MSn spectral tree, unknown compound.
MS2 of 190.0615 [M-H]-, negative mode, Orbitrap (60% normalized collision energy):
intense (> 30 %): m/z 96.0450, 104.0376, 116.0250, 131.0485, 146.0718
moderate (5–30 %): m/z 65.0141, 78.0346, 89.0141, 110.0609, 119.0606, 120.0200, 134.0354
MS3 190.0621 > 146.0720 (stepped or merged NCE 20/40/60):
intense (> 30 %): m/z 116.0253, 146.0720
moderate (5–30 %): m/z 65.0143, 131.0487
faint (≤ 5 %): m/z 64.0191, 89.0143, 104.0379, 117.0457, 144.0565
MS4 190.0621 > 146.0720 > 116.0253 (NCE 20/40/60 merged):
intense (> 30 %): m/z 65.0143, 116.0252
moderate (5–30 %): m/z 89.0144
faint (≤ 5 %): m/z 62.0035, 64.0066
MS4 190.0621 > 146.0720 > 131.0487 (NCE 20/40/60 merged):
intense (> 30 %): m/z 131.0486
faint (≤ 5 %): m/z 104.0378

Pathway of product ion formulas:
C9H8N3O2- -(CO2)-> C8H8N3- -(C2H6)-> C6H2N3-
C9H8N3O2- -(CO2)-> C8H8N3- -(CH3)-> C7H5N3-
Which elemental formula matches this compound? C9H9N3O2. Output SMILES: Cc1cc(C(=O)O)c2cnn(C)c2n1.
